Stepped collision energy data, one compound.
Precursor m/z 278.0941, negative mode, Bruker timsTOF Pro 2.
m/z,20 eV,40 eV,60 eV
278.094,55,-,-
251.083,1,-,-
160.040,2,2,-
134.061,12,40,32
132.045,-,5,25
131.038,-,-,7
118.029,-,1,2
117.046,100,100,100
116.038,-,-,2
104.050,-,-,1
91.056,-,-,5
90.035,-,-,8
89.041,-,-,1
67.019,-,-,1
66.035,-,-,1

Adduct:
[M-H]-
What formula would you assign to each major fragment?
134.061 C8H8NO-, 132.045 C8H6NO-, 117.046 C7H5N2-
Formula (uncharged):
C16H13N3O2
Identify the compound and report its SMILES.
O=C(Nc1cccc2c1CCO2)c1cnn2ccccc12
